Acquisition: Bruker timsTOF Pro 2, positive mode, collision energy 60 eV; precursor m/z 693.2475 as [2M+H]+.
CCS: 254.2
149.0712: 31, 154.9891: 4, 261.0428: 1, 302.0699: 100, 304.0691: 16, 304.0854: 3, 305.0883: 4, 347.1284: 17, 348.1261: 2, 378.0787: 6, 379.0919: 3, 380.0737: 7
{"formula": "C17H19ClN4O2", "groups": "amide; benzene ring; pyrimidine; aryl chloride", "smiles": "CCc1nc(C)ncc1C(=O)Nc1ccc(C(=O)N(C)C)c(Cl)c1"}
